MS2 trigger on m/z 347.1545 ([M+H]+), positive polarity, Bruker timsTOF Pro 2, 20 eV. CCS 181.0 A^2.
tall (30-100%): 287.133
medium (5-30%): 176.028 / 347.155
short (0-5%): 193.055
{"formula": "C17H22N4O2S", "smiles": "C1(NCc2csc(-c3ncccn3)n2)(C(=O)OC)CCC(C)CC1", "name": "methyl 4-methyl-1-({[2-(pyrimidin-2-yl)-1,3-thiazol-4-yl]methyl}amino)cyclohexane-1-carboxylate"}
